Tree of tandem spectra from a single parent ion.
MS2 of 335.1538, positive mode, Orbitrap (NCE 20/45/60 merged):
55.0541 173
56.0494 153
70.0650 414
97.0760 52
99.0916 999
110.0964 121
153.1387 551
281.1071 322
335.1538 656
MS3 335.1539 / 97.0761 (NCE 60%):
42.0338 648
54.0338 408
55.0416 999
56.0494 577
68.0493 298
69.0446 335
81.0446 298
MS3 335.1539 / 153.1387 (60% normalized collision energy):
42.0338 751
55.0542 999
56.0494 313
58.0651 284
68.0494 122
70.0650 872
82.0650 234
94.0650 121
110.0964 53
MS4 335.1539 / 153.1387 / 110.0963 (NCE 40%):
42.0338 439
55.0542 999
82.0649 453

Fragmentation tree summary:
C16H23N4O2S+, minus C11H14N2O2S gives C5H9N2+
C16H23N4O2S+, minus C7H6N2O2S gives C9H17N2+, minus C2H5N gives C7H12N+
Q: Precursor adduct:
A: [M+H]+
Q: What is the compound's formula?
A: C16H22N4O2S
Q: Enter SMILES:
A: O=S1(=O)N=C(CN2CCN(CC3CC3)CC2)Nc2ccccc21
